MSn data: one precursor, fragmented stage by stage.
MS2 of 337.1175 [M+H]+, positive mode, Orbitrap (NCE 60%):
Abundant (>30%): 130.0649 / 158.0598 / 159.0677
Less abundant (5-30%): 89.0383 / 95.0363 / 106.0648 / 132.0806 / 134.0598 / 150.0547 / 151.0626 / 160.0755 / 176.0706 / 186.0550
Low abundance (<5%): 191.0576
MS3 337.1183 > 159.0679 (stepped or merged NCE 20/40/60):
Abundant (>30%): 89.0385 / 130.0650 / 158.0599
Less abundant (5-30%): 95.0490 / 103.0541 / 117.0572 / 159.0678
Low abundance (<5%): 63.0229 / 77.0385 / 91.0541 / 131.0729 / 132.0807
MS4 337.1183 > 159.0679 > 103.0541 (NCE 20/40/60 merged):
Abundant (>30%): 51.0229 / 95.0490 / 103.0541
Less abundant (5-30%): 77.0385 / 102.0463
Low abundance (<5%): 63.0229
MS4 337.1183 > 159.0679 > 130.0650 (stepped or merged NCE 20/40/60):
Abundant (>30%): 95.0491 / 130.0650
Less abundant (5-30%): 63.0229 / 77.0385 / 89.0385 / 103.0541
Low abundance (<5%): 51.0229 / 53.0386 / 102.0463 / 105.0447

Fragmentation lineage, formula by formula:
C19H17N2O4+ -(C9H8NO3)-> C10H9NO+ -(C2H2NO)-> C8H7+
C19H17N2O4+ -(C9H8NO3)-> C10H9NO+ -(CHO)-> C9H8N+
Empirical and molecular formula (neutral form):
C19H16N2O4
Which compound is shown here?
CeMMEC13
Predicted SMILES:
Cn1c(=O)cc(C(=O)Nc2ccc3c(c2)OCCO3)c2ccccc21
